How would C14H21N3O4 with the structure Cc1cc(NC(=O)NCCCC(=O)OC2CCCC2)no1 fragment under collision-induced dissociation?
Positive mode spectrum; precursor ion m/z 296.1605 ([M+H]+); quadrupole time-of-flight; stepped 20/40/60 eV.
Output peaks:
228.0983 <42>
210.0878 <65>
172.1335 <5>
125.0351 <78>
104.0711 <6>
99.0558 <41>
86.0607 <100>
69.9930 <4>
Ion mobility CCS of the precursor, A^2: 171.5
